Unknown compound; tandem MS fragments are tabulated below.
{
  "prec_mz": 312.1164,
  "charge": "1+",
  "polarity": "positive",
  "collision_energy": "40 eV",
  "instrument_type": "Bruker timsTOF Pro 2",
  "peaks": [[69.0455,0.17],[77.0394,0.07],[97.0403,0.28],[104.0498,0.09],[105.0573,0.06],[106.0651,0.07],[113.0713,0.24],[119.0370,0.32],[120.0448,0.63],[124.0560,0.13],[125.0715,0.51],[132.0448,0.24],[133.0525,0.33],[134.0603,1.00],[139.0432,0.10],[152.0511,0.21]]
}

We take [M+H]+, so the intact neutral weighs 312.1164 - 1.0073 = 311.1091 Da.
41 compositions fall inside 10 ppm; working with C14H15F2N3O3 (+3.1 ppm; RDBE 8).
Identify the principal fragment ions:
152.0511 C8H7FNO+, loss of C6H9FN2O2
134.0603 C8H8NO+, loss of C6H8F2N2O2
133.0525 C8H7NO+, loss of C6H9F2N2O2
132.0448 C8H6NO+, loss of C6H10F2N2O2
124.0560 C7H7FN+, loss of C7H9FN2O3
120.0448 C7H6NO+, loss of C7H10F2N2O2
119.0370 C7H5NO+, loss of C7H11F2N2O2
113.0713 C5H9N2O+, loss of C9H7F2NO2
69.0455 C3H5N2+, loss of C11H11F2NO3
Fragment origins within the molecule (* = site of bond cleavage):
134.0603 *CC(=O)Nc1ccccc1*
133.0525 *CC(=O)Nc1ccccc1*
132.0448 *CC(=O)Nc1ccccc1*
120.0448 *C(=O)Nc1ccccc1*
Here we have N-[2-(difluoromethoxy)phenyl]-2-[(1-ethyl-1H-pyrazol-4-yl)oxy]acetamide, C14H15F2N3O3, whose SMILES is CCn1cc(OCC(=O)Nc2ccccc2OC(F)F)cn1.
